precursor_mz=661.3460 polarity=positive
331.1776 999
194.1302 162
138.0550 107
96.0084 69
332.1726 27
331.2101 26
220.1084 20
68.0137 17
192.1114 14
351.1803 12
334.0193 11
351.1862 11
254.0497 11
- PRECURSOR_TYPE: [2M+H]+
- Calc. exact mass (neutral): 330.1692
- Elemental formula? C17H22N4O3
- Composition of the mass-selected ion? C34H45N8O6+
- Proposed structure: Cc1noc(C23CCCC2CN(C(=O)c2conc2C(C)C)C3)n1
- Instrument: Bruker timsTOF Pro 2
- Collision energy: 20/40/60 eV combined
- CCS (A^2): 250.7
